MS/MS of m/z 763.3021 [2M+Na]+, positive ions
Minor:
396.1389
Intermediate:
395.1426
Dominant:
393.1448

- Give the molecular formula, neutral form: C20H23ClN4O
- Main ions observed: 393.1448 C20H23ClN4NaO+
- MS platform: Bruker timsTOF Pro 2
- Collision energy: 20 eV
- CCS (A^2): 258.2
